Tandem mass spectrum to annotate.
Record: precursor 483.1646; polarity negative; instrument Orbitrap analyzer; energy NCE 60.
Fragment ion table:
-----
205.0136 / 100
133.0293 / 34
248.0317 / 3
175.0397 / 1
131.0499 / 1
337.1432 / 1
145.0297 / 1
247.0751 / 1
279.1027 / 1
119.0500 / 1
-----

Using [M+HCOO]-, the arithmetic 483.1646 - 44.9982 gives 438.1664 Da for M.
A 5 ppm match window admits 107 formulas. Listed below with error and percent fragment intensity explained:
C14H19F5N10O +0.1 ppm, 100%
C24H21F3N4O -0.8 ppm, 100%
C22H26N6S2 +0.8 ppm, 100%
C25H26O7 -3.3 ppm, 100%
Rather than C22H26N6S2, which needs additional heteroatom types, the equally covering C25H26O7 is selected (-3.3 ppm, RDBE 13).
Consistent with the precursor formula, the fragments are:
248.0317 C12H8O6-, loss of C14H19O3
133.0293 C8H5O2-, loss of C18H22O7
Top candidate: 2-O-methylbutyrolactone I, C25H26O7, SMILES COC(=O)C1(Cc2ccc(O)c(CC=C(C)C)c2)OC(=O)C(OC)=C1c1ccc(O)cc1
Which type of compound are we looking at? Fatty acid esters
Genus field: Aspergillus
